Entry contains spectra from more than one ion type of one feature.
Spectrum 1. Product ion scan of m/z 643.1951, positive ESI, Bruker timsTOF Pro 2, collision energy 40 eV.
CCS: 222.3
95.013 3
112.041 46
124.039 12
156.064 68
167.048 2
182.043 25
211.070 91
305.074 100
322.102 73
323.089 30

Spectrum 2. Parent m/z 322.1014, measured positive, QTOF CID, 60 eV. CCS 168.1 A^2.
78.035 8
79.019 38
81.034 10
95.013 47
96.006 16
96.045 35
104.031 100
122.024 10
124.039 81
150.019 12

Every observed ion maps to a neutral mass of 321.0939 from 643.1951 as [2M+H]+; 321.0941 from 322.1014 as [M+H]+.
What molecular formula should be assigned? C12H14F3N3O4
Which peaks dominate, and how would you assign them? from the [M+H]+ precursor, 150.019 C7H4NO3+, 124.039 C6H6NO2+, 104.031 C4H4F2N+, 96.045 C5H6NO+, 81.034 C5H5O+
Structure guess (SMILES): COC1(C(F)(F)F)CN(C(=O)NCc2ccc(C(N)=O)o2)C1
